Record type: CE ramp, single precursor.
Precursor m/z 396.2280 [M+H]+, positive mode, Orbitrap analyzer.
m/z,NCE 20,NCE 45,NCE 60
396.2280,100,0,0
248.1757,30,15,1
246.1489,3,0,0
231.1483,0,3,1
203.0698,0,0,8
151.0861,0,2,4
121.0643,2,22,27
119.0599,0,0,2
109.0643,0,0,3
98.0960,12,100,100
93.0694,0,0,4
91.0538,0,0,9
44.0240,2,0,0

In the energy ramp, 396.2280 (C23H30N3O3+) starts as the base peak and 98.0960 (C6H12N+) ends as it.
formula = C23H29N3O3
smiles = c1(OC)ccccc1CC(=O)N1CCC(Cn2nc3c(cc2=O)CCCC3)CC1
